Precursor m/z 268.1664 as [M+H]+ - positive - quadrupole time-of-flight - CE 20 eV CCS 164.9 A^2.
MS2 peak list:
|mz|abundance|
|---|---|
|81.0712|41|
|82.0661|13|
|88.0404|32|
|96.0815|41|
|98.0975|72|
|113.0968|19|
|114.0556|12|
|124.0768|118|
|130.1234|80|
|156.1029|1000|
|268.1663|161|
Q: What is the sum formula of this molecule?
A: C13H21N3O3
Q: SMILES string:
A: COCC1CCN(C(=O)Nc2c(C)noc2C)CC1
